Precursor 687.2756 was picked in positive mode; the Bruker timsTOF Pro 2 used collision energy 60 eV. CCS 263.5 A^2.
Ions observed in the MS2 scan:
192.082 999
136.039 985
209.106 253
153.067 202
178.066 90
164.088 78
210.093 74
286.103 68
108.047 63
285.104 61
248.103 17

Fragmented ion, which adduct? [2M+H]+
Assigned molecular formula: C18H18FN3O3
For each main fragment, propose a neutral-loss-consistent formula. 285.104 C16H14FN2O2+; 209.106 C14H13N2+; 192.082 C11H11FNO+; 178.066 C10H9FNO+; 136.039 C7H6NO2+
Structure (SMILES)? Cc1ccc(C(=O)NC2CC(=O)N(C)C2c2ccc(F)cc2)c(=O)[nH]1
